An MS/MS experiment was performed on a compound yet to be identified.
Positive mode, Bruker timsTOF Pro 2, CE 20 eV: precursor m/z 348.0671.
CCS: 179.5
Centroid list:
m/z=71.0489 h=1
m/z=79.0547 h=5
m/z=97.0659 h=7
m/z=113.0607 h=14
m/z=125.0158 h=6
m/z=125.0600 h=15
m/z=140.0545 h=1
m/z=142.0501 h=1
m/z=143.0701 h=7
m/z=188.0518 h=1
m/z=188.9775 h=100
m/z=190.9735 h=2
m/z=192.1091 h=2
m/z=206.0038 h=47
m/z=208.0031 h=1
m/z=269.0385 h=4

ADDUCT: [M+H]+
FORMULA: C14H18ClNO5S
SMILES: c1(C)ccc(S(=O)(=O)NC2(CC(=O)O)CCOCC2)c(Cl)c1
NAME: 2-[4-(2-chloro-4-methylbenzenesulfonamido)oxan-4-yl]acetic acid
